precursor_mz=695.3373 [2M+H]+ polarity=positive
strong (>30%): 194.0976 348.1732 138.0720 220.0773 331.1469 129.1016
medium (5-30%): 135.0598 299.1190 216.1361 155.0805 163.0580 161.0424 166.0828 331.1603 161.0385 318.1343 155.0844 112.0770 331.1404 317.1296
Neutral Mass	347.1645
Formula	C18H22FN3O3
Fragments	220.0773 C12H11FNO2+, 194.0976 C11H13FNO+, 129.1016 C6H13N2O+
Groups	amide, lactam, benzene ring, aryl fluoride
Smiles	CN1C(=O)CC(C(=O)NC2CCNC(=O)CC2)C1c1ccc(F)cc1
Instrument	Bruker timsTOF Pro 2
Collision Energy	60 eV
Ccs	258.1
